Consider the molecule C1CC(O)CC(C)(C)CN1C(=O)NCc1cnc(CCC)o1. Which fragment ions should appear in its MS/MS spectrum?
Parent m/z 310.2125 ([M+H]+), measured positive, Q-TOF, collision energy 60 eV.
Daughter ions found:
167.0825  1000
138.0434  377
125.0836  320
124.1130  509
110.0970  270
109.0892  287
109.0406  537
108.0821  316
97.0405  510
96.0814  439
96.0449  336
91.0547  328
82.0655  300
81.0701  479
79.0545  533
67.0545  562
